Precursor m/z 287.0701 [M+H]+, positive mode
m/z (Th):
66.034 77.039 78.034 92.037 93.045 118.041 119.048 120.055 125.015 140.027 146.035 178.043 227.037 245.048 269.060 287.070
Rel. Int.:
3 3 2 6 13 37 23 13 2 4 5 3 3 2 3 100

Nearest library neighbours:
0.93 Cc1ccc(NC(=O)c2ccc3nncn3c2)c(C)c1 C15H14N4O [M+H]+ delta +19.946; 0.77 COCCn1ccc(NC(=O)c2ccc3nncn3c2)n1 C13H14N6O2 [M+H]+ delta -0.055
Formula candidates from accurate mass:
C14H11ClN4O (+2.4 ppm), C13H11N4O2P (+3.0 ppm), C9H11FN6O2S (-7.0 ppm), C11H11FN2O6 (+9.5 ppm); 52 CHNOPSFCl formulas within 10 ppm
Top-ranked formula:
C14H11ClN4O
Main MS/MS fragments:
146.035 C7H4N3O+, 140.027 C7H7ClN+, 120.055 C6H6N3+, 119.048 C8H7O+, 118.041 C6H4N3+
Please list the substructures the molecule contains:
amide, benzene ring, pyridine, aryl chloride
SMILES:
Cc1ccc(NC(=O)c2ccc3nncn3c2)cc1Cl
Which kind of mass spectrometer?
Bruker timsTOF Pro 2
Collision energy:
stepped 20/40/60 eV
CCS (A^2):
169.5
